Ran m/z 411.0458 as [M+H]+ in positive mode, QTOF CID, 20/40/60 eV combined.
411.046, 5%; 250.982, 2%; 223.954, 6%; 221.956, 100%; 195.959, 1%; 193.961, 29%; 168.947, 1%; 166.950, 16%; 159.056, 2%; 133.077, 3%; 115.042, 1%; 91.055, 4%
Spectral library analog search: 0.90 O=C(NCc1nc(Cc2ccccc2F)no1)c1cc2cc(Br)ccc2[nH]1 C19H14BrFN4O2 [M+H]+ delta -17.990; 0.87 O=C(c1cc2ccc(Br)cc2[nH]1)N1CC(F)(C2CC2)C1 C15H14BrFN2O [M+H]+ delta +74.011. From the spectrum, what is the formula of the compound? C19H15BrN4O2. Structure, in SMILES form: c1cccc2[nH]c(C(=O)NCc3nc(Cc4ccccc4)no3)c(Br)c12. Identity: N-[(3-benzyl-1,2,4-oxadiazol-5-yl)methyl]-3-bromo-1H-indole-2-carboxamide.
